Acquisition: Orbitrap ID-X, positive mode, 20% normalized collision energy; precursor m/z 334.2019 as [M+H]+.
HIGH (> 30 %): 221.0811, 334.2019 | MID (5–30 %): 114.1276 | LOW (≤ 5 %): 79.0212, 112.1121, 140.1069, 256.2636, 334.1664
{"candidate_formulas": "C16H28FNO5 (-1.6 ppm), C12H24F5N5 (-1.7 ppm), C19H27NO4 (+1.8 ppm), C20H23N5 (-2.2 ppm), C14H28ClN5O2 (+4.4 ppm); 10 CHNOPSFCl formulas within 5 ppm", "formula": "C19H27NO4", "fragments": "221.0811 C12H13O4+, 114.1276 C7H16N+", "class": "Phenylpropanoids and polyketides / Cinnamic acids and derivatives", "smiles": "COc1cc(C=CC(=O)N2CCCCCCC2)cc(OC)c1OC", "name": "Cinoctramide"}
